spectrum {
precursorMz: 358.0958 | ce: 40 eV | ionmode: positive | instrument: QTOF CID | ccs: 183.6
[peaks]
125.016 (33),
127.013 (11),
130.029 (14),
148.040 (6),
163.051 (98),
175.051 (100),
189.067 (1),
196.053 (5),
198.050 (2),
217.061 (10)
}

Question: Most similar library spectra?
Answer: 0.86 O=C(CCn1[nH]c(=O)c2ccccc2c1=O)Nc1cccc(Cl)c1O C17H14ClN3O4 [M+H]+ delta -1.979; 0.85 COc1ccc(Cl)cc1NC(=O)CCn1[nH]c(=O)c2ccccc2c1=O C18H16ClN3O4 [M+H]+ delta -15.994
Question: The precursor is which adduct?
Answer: [M+H]+
Question: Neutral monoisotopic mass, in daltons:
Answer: 357.0880
Question: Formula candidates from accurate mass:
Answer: C18H16ClN3O3 (+1.4 ppm), C16H18ClF2N3S (+2.0 ppm), C12H20FNO8S (-2.4 ppm), C14H22Cl2FNO4 (-6.9 ppm), C13H13F6N3O2 (-7.5 ppm); 102 CHNOPSFCl formulas within 10 ppm
Question: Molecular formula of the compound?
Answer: C18H16ClN3O3
Question: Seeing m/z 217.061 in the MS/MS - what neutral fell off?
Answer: C7H8ClN
Question: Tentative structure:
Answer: c1ccc(Cl)cc1CNC(=O)CCn1[nH]c(=O)c2ccccc2c1=O
